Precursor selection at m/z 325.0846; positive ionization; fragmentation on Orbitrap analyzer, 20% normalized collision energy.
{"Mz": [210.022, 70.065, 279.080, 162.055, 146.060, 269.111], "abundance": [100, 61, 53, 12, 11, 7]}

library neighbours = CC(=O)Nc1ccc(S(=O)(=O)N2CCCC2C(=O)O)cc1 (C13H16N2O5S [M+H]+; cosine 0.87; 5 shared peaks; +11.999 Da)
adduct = [M+H]+
candidate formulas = C11H20ClF3O3S (-0.2 ppm), C14H16N2O5S (-2.1 ppm), C7H19ClFN4O5P (+2.3 ppm), C14H22ClFOS2 (-3.5 ppm); 45 CHNOPSFCl formulas within 5 ppm
formula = C14H16N2O5S
smiles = CN1C(=O)Cc2cc(S(=O)(=O)N3CCCC3C(=O)O)ccc21
